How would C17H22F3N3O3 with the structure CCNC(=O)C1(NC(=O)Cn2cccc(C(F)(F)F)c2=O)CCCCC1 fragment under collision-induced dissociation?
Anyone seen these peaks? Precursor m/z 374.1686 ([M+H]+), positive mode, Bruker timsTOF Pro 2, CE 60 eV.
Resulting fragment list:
mz	Abund
81.0707	3
98.0969	44
128.0312	4
146.0216	35
148.0373	100
176.0322	41
204.0275	6
